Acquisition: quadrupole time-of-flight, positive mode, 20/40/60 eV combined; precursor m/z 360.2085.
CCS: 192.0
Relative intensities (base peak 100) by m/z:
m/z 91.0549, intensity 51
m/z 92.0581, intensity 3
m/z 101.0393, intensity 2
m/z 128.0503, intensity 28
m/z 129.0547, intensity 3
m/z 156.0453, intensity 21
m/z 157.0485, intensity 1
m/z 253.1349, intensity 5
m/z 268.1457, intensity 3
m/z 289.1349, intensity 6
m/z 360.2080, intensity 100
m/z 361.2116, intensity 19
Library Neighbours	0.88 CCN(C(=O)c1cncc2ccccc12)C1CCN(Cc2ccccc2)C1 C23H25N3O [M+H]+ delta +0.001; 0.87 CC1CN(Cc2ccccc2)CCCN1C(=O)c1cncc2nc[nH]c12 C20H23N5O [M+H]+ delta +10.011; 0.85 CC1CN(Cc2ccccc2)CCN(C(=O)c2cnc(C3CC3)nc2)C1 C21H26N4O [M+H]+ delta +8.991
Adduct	[M+H]+
Formula	C23H25N3O
Fragments	156.0453 C10H6NO+, 128.0503 C9H6N+, 91.0549 C7H7+
Diagnostic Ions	91.0549 = benzyl/tropylium
Smiles	CCC1CN(C(=O)c2cncc3ccccc23)CCN1Cc1ccccc1
